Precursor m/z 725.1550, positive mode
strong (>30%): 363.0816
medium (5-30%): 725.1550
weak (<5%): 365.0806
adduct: [2M+H]+
formula: C17H15FN2O4S
instrument: Bruker timsTOF Pro 2
collision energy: 20 eV
ccs: 238.3
